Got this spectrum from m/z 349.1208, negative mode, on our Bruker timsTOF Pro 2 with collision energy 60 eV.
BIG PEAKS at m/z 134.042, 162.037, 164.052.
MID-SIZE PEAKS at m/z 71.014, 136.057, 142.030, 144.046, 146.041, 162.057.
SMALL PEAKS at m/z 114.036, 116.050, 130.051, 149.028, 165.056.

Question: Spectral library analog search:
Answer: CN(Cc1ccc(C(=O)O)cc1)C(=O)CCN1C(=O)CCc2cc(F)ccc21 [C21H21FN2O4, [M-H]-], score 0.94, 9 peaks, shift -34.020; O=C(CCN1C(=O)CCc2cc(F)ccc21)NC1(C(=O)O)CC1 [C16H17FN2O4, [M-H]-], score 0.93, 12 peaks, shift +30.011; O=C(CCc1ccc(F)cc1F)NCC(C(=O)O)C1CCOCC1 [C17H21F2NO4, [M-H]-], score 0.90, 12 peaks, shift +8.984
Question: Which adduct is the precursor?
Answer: [M-H]-
Question: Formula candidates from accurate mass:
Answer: C17H19FN2O5 (+0.8 ppm), C13H18N8O2S (+2.1 ppm), C11H20FN6O4P (+3.7 ppm), C20H19ClN4 (-5.0 ppm), C13H25ClF2O6 (-7.7 ppm); 84 CHNOPSFCl formulas within 10 ppm
Question: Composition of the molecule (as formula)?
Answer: C17H19FN2O5
Question: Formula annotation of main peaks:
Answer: 164.052 C9H7FNO-; 162.037 C9H5FNO-; 146.041 C9H5FN-; 142.030 C9H4NO-; 136.057 C8H7FN-; 134.042 C8H5FN-; 71.014 C3H3O2-
Question: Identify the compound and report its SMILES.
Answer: O=C(O)C1COCCN1C(=O)CCN1C(=O)CCc2cc(F)ccc21
